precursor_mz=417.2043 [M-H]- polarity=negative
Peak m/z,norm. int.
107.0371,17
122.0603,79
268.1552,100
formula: C23H26N6O2
groups: methoxy, tertiary amine, urea, benzene ring, piperazine
smiles: COc1ccccc1NC(=O)Nc1cccc(-c2ccc(N3CCN(C)CC3)nn2)c1
instrument: Orbitrap ID-X
collision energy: 15% (normalized)
